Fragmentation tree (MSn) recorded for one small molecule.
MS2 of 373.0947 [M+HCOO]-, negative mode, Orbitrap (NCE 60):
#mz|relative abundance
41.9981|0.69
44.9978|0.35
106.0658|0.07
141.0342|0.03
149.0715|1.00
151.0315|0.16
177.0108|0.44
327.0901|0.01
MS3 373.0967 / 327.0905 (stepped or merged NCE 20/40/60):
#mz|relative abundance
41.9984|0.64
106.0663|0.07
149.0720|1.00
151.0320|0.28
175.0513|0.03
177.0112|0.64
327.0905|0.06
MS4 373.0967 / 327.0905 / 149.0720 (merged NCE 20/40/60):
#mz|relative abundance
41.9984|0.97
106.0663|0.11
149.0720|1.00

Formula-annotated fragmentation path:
C19H18ClN2O4-, minus CH2O2 gives C18H16ClN2O2-, minus C10H7ClO gives C8H9N2O-
Question: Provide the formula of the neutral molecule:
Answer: C18H17ClN2O2
Question: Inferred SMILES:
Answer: Cc1ccc(NC(=O)C2CC2c2ccc(Cl)cc2)cc1C(N)=O
